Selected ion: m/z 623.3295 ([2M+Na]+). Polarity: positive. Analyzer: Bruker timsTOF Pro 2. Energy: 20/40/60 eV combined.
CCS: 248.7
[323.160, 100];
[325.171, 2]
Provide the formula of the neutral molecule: C15H20N6O.
